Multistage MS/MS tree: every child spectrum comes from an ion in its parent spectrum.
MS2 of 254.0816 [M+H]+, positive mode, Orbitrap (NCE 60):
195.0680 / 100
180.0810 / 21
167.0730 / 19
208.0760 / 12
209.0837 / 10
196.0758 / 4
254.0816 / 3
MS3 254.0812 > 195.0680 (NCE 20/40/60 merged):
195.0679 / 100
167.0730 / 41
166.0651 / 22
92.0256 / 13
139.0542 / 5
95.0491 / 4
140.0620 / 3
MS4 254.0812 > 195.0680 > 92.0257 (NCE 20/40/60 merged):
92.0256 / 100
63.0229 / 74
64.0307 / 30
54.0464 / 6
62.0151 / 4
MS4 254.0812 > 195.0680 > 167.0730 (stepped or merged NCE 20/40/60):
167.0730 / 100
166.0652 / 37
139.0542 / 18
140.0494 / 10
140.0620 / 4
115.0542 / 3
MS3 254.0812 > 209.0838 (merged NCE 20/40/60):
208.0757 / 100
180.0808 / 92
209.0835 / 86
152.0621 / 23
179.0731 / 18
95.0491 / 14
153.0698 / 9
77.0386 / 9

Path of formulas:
C15H12NO3+ -(C2H3O2)-> C13H9NO+ -(CO)-> C12H9N+
C15H12NO3+ -(CHO2)-> C14H11NO+
{"formula": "C15H11NO3", "class": "Quinolines and derivatives / Benzoquinolines", "smiles": "O=C(O)Cn1c2ccccc2c(=O)c2ccccc21", "name": "Cridanimod"}
